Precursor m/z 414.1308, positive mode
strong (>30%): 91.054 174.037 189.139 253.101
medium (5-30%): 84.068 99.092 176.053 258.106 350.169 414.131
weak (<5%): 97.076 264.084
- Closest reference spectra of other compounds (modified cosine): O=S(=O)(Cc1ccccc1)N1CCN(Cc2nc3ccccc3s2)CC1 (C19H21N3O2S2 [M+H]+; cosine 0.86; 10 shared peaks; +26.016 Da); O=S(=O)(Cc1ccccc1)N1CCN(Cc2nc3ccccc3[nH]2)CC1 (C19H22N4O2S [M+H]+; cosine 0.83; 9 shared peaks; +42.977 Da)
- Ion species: [M+H]+
- Formula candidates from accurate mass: C21H23N3O2S2 (+0.9 ppm), C17H26ClF2NO4S (-0.9 ppm), C18H27ClF3NS2 (+2.3 ppm), C11H21F5N5O4P (-3.9 ppm); 87 CHNOPSFCl formulas within 5 ppm
- Composition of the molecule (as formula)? C21H23N3O2S2
- From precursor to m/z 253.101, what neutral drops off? C9H7NS
- Resolved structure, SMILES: O=S(=O)(Cc1ccccc1)N1CCN(Cc2nc(-c3ccccc3)cs2)CC1
- Which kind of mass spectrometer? Orbitrap ID-X
- CE: NCE 30%
